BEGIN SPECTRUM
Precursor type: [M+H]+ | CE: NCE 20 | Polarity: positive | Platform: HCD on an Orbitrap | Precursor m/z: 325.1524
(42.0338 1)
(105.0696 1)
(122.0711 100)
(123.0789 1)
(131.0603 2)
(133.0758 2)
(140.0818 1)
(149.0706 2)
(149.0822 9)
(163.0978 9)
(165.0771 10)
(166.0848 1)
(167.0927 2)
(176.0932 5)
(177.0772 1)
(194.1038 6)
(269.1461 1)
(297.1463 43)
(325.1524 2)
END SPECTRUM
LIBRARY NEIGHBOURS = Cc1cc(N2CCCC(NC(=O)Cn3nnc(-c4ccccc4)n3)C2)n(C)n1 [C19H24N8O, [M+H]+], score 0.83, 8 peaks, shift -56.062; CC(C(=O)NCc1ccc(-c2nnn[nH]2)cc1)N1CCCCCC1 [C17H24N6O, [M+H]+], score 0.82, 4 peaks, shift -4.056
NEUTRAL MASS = 324.1447
FORMULA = C15H16N8O
PRECURSOR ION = C15H17N8O+
SMILES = O=C(Cn1nnc(-c2ccccc2)n1)NC1CCc2ncnn2C1
